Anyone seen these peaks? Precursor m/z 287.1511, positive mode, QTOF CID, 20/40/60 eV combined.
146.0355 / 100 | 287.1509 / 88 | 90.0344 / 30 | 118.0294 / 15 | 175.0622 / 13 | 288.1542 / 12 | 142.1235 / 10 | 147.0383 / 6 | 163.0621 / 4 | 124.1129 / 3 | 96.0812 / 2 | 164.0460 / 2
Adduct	[M+H]+
Formula	C15H18N4O2
Smiles	O=C(c1cccc2nn[nH]c12)N1CCC2OCCCC2C1
